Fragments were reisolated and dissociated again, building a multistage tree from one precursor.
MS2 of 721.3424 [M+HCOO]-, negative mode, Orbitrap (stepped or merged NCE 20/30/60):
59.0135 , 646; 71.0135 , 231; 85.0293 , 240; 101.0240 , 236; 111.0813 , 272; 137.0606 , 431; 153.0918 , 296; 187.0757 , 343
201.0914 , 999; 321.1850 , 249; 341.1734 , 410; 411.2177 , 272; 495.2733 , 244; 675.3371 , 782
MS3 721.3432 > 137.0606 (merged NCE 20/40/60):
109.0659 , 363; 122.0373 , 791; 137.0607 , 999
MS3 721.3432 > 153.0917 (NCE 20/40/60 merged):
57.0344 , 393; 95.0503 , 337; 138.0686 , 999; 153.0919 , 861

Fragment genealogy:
C37H53O14- -(C29H44O12)-> C8H9O2-
C37H53O14- -(C28H40O12)-> C9H13O2-
Molecular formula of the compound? C36H52O12. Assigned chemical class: Lipids and lipid-like molecules > Steroids and steroid derivatives > Steroidal glycosides. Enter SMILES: CC(C)(O)C=CC(=O)C(C)(O)C1C(O)CC2(C)C3CC=C4C(C=C(OC5OC(CO)C(O)C(O)C5O)C(=O)C4(C)C)C3(C)C(=O)CC12C. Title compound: Cucurbitacine I glucoside. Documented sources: Citrullus colocynthis, Bryonia cretica, Citrullus lanatus.
